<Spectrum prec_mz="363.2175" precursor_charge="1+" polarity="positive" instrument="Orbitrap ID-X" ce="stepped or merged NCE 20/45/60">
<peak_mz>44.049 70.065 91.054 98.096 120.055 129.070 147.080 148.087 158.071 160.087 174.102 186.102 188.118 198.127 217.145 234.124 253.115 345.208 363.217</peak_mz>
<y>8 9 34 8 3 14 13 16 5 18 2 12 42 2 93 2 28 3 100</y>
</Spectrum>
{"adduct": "[M+H]+", "formula": "C22H26N4O", "fragments": "217.145 C12H17N4+, 188.118 C11H14N3+, 186.102 C11H12N3+, 160.087 C9H10N3+, 148.087 C8H10N3+, 147.080 C10H11O+, 129.070 C10H9+, 91.054 C7H7+", "smiles": "c1(CCCC(=O)N2CCC(c3nc4cccnc4n3CC)C2)ccccc1", "name": "1-(3-{3-ETHYL-3H-IMIDAZO[4,5-B]PYRIDIN-2-YL}PYRROLIDIN-1-YL)-4-PHENYLBUTAN-1-ONE"}
